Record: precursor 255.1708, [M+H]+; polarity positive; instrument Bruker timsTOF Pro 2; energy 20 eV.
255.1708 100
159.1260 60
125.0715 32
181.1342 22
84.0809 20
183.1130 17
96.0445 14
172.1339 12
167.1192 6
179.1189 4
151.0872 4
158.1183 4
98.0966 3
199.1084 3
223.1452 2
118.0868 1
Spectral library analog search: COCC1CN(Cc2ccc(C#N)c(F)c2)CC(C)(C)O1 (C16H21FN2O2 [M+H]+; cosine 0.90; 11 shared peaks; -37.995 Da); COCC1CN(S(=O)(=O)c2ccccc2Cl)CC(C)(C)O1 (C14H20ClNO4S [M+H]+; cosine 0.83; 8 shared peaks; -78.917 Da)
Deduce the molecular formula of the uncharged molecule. C13H22N2O3
Structural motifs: methoxy; tertiary amine; morpholine
Connectivity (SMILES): COCC1CN(Cc2cc(C)no2)CC(C)(C)O1
